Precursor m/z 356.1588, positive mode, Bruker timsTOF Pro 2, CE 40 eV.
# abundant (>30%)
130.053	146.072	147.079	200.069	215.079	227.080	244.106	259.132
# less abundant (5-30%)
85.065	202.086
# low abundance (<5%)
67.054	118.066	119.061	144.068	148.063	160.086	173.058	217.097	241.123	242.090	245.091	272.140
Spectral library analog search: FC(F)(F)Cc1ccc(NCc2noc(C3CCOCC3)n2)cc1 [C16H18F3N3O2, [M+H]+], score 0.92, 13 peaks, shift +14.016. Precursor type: [M+H]+. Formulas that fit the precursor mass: C17H20F3N3O2 (+2.1 ppm), C15H25F3NO3P (-2.5 ppm), C14H27ClFN3O2S (+5.3 ppm), C13H27Cl2N5O2 (-7.5 ppm); 59 CHNOPSFCl formulas within 10 ppm. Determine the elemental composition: C17H20F3N3O2. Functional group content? aniline nitrogen, benzene ring, trifluoromethyl. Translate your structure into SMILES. n1c(CNc2ccc(CCC(F)(F)F)cc2)noc1C1CCOCC1.
